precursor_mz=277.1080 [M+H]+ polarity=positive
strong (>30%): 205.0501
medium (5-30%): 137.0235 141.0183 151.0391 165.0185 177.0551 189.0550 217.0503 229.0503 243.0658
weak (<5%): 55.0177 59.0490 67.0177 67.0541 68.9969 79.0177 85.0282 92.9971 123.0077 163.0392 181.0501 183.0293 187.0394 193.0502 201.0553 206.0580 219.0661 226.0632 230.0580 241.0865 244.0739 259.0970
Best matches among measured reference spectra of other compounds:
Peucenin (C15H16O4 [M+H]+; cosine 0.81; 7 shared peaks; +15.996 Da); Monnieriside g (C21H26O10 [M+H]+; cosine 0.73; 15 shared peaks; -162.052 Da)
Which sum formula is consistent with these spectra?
C15H16O5
What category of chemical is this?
Benzopyrans / 1-benzopyrans
Natural-product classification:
Polyketides / Chromanes
Proposed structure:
c12c(O)c3c(cc1oc(C)cc2=O)OC(C(C)(C)O)C3
Best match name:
Visammiol
Natural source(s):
Ammi visnaga, Angelica lucida, Angelica japonica and others
Instrument:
Orbitrap ID-X
CE:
60% (normalized)
